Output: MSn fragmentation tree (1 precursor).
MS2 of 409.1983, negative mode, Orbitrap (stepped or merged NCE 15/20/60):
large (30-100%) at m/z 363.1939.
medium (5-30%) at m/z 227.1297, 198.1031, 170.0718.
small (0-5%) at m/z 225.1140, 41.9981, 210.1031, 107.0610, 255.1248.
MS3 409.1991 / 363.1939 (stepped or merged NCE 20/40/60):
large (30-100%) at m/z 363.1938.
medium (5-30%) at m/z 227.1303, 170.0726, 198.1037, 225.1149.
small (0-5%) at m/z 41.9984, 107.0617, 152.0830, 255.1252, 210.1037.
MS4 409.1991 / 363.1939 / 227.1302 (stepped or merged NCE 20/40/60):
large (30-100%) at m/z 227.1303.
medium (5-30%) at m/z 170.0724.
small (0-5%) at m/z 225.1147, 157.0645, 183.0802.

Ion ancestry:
C21H25N6O3-, minus CH2O2 gives C20H23N6O-, minus C7H8N2O gives C13H15N4-
{"adduct": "[M+HCOO]-", "formula": "C20H24N6O", "smiles": "CC(C)(C(=O)N1CCC(c2nc(-c3ccccc3)n[nH]2)CC1)c1cnc[nH]1"}
